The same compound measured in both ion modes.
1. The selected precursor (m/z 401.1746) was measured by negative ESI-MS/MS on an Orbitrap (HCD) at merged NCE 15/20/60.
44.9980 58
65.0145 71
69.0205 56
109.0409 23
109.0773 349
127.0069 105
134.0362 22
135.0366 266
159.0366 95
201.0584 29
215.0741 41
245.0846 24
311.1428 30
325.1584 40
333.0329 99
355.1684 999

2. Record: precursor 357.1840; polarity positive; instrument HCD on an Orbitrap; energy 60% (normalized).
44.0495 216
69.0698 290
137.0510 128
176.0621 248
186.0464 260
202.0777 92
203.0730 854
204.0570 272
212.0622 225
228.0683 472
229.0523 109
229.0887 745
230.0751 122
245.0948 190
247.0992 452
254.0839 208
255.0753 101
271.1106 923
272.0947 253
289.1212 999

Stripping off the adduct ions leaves 356.1764 from 401.1746 as [M+HCOO]-, 356.1767 from 357.1840 as [M+H]+.
1. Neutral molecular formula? C18H21FN6O
2. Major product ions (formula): from the [M+HCOO]- precursor, 355.1684 C18H20FN6O-; 325.1584 C17H18FN6-; 311.1428 C16H16FN6-; 215.0741 C11H8FN4-
3. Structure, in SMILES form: OCCNc1nc(NC2CCCC2)nc2c1cnn2-c1ccc(F)cc1
